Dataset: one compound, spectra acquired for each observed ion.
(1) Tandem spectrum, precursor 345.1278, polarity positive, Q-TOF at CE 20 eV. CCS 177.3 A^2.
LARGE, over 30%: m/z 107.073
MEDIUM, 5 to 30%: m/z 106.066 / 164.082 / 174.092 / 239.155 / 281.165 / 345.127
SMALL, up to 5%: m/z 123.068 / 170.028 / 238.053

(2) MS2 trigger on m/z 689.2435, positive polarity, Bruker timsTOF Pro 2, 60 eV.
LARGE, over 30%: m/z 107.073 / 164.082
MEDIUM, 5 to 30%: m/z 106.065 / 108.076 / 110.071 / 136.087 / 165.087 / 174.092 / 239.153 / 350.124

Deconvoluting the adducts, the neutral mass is 344.1205 from 345.1278 as [M+H]+; 344.1181 from 689.2435 as [2M+H]+.
Q: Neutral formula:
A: C18H20N2O3S
Q: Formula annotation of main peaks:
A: from the [M+H]+ precursor, 238.053 C11H12NO3S+, 174.092 C11H12NO+, 107.073 C7H9N+, 106.066 C7H8N+
Q: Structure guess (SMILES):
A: CC(=O)N1CCCc2ccc(S(=O)(=O)Nc3ccc(C)cc3)cc21
Q: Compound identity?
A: 1-acetyl-N-(4-methylphenyl)-1,2,3,4-tetrahydroquinoline-7-sulfonamide
